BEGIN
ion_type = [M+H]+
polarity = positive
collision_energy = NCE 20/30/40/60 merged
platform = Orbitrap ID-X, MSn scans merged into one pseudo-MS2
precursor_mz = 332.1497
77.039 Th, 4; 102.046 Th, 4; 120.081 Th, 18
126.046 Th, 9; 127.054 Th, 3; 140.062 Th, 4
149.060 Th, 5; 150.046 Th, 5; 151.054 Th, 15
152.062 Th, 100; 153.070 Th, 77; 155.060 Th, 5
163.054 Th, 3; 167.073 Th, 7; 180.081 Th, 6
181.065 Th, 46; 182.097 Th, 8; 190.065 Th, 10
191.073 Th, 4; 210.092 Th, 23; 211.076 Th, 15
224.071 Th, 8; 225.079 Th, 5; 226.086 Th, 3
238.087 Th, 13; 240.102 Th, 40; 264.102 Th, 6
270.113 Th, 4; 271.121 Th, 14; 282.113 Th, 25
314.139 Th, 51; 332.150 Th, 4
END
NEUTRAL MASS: 331.1420
FORMULA: C18H21NO5
FRAGMENTS: 314.139 C18H20NO4+; 282.113 C17H16NO3+; 240.102 C15H14NO2+; 210.092 C14H12NO+; 181.065 C13H9O+
CLASS: Tazettine-type amaryllidaceae alkaloids
SMILES: c12cc3c(cc1OCO2)C12C=CC(OC)CC1N(C)CC2(O)OC3
NAME: Tazettine
MAIN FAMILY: Amaryllidaceae
